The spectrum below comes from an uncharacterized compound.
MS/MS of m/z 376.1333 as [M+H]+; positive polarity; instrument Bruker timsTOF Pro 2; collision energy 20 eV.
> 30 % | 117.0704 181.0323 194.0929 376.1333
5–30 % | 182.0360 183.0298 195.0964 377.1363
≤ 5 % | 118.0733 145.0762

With [M+H]+ as the ion type, we get M = 376.1333 - 1.0073 = 375.1260.
Of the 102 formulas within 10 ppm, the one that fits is C18H21N3O4S (+2.0 ppm, RDBE 10).
Main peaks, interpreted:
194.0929 C9H12N3O2+, loss of C9H10O2S
181.0323 C9H9O2S+, loss of C9H13N3O2
117.0704 C9H9+, loss of C9H13N3O4S
Matched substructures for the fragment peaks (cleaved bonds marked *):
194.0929 *N1CCN(C(=O)c2cc(C)no2)CC1
181.0323 *S(=O)(=O)c1ccc2c(c1)CCC2
117.0704 *c1ccc2c(c1)CCC2
Solution: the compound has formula C18H21N3O4S and SMILES Cc1cc(C(=O)N2CCN(S(=O)(=O)c3ccc4c(c3)CCC4)CC2)on1.
